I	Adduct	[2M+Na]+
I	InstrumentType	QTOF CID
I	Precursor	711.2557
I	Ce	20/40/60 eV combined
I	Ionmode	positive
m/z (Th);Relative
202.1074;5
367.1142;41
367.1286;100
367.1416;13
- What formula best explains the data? C16H19F3N2O3
- What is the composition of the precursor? C32H38F6N4NaO6+
